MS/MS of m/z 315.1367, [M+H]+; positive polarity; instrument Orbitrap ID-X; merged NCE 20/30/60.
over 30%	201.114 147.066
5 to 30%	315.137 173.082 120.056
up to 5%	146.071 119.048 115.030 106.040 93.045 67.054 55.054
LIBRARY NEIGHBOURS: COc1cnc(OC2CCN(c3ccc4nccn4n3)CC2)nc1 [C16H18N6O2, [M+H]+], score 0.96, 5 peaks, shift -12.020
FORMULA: C15H15FN6O
FRAGMENTS: 201.114 C11H13N4+; 173.082 C9H9N4+; 147.066 C7H7N4+
GROUPS: piperidine, pyrazole, pyrimidine, aryl fluoride
NAME: 5-fluoro-2-[(1-{pyrazolo[1,5-a]pyrazin-4-yl}piperidin-4-yl)oxy]pyrimidine
SMILES: C1CC(Oc2ncc(F)cn2)CCN1c1nccn2nccc12
